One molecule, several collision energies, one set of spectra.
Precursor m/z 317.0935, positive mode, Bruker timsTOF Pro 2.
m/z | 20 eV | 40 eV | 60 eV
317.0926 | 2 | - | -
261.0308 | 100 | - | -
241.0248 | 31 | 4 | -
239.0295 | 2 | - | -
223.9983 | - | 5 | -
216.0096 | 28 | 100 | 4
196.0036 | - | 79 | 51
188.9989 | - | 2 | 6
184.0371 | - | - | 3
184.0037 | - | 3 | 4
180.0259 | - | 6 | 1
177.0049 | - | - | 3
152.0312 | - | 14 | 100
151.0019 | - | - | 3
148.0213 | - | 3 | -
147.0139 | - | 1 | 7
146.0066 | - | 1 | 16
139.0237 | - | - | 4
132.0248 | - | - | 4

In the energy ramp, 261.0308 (C10H8F3N2OS+) starts as the base peak and 152.0312 (C8H4F2N+) ends as it.
adduct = [M+H]+
fragments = 261.0308 C10H8F3N2OS+, 241.0248 C10H7F2N2OS+, 216.0096 C9H5F3NS+, 152.0312 C8H4F2N+
formula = C14H15F3N2OS
smiles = CC(C)(C)NC(=O)CSc1ccc(C#N)c(C(F)(F)F)c1
name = N-tert-butyl-2-{[4-cyano-3-(trifluoromethyl)phenyl]sulfanyl}acetamide
